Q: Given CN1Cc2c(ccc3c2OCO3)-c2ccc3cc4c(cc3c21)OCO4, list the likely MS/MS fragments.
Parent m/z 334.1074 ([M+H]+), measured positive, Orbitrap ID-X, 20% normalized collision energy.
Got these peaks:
s above 30% of base peak: m/z 334.1068 [C20H16NO4+],319.0836 [C19H13NO4+]
w below 5%: m/z 304.0967 [C19H14NO3+]
